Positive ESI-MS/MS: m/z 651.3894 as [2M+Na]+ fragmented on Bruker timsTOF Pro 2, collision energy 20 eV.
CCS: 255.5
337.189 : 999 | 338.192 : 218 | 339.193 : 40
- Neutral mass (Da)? 314.1994
- Write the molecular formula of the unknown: C19H26N2O2
